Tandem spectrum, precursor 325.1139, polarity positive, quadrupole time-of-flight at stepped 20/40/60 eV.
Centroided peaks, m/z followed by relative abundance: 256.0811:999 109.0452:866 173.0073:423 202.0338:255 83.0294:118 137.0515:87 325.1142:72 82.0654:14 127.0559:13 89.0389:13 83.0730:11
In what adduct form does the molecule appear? [M+H]+
Which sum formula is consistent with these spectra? C14H17FN4O2S
Which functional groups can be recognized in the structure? sulfonamide, benzene ring, piperidine, aryl fluoride
Report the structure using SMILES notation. Cc1cc(S(=O)(=O)N2CCCC(n3ccnn3)C2)ccc1F
Known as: 1-(4-fluoro-3-methylbenzenesulfonyl)-3-(1H-1,2,3-triazol-1-yl)piperidine
